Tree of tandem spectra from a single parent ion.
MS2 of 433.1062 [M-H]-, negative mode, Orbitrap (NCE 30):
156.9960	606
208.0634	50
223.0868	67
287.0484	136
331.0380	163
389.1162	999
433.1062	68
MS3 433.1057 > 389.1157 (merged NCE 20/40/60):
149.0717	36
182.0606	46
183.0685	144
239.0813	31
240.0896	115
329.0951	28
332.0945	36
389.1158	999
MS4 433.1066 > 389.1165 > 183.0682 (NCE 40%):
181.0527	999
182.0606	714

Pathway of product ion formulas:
C20H21N2O7S- -(CO2)-> C19H21N2O5S-
FORMULA: C20H22N2O7S
SMILES: CC(C)(C)C(=O)Oc1ccc(S(=O)(=O)Nc2ccccc2C(=O)NCC(=O)O)cc1
NAME: Sivelestat
